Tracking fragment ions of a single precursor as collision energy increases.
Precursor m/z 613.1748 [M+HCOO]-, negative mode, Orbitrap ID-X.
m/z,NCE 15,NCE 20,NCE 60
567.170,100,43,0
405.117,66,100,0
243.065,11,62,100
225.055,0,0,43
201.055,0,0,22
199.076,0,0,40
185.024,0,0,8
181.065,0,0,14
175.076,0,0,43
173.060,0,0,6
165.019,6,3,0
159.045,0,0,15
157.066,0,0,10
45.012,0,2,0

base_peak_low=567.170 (C26H31O14-); base_peak_high=243.065 (C14H11O4-)
Write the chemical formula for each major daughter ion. 567.170 C26H31O14-; 405.117 C20H21O9-; 243.065 C14H11O4-; 225.055 C14H9O3-; 201.055 C12H9O3-; 199.076 C13H11O2-; 181.065 C13H9O-; 159.045 C10H7O2-. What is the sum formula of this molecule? C26H32O14. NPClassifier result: Shikimates and Phenylpropanoids > Stilbenoids > Monomeric stilbenes. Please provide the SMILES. OCC1OC(Oc2cc(O)cc(C=Cc3ccc(OC4OC(CO)C(O)C(O)C4O)cc3O)c2)C(O)C(O)C1O. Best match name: Mulberroside A. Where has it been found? Morus alba, Morus nigra and others.
